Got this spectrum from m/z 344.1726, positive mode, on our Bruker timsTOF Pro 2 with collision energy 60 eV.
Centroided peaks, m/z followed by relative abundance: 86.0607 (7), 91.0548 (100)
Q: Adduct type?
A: [M+H]+
Q: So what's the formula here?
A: C17H21N5O3
Q: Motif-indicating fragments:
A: 91.0548 = benzyl/tropylium
Q: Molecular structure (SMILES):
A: CNC(=O)CC(=O)N1CCOCC1c1ncnn1Cc1ccccc1
Q: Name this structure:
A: 3-[3-(1-benzyl-1H-1,2,4-triazol-5-yl)morpholin-4-yl]-N-methyl-3-oxopropanamide
